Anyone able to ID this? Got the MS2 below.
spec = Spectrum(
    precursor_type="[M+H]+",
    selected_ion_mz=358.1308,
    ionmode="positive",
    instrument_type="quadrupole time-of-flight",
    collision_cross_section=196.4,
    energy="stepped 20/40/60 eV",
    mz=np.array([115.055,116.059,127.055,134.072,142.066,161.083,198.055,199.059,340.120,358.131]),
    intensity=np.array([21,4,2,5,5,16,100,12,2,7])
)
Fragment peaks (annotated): 198.055 C12H8NO2+, 161.083 C8H9N4+, 142.066 C10H8N+
Write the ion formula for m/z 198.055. C12H8NO2+
Formula: C20H15N5O2
Anyone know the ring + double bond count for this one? 16
Enter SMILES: O=C(Nc1ccc(-c2nnc[nH]2)cc1)c1ccc(-c2ccccc2)[nH]c1=O
Name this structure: 2-oxo-6-phenyl-N-[4-(4H-1,2,4-triazol-3-yl)phenyl]-1,2-dihydropyridine-3-carboxamide
